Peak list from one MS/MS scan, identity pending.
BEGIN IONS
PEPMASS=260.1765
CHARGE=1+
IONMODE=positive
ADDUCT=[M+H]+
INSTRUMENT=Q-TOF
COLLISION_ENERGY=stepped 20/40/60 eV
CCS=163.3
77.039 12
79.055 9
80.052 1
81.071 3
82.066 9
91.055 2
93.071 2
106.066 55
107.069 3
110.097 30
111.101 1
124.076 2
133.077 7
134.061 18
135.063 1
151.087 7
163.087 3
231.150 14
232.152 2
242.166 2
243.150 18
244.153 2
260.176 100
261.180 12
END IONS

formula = C15H21N3O
smiles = c1(C)cnc(C(=O)NC2CCNC23CCC3)c(C)c1
